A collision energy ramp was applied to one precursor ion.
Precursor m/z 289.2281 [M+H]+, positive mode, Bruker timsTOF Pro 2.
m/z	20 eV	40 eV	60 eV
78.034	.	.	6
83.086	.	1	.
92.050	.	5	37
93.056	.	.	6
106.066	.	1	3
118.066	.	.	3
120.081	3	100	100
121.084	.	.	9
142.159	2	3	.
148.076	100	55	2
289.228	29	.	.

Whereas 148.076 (C9H10NO+) is the most intense fragment under gentle conditions, 120.081 (C8H10N+) prevails under harsh ones.
fragments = 148.076 C9H10NO+; 120.081 C8H10N+; 92.050 C6H6N+
formula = C18H28N2O
smiles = CCC(C)(C)C1CCCN1C(=O)CCCc1ccccn1
name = 1-[2-(2-methylbutan-2-yl)pyrrolidin-1-yl]-4-(pyridin-2-yl)butan-1-one
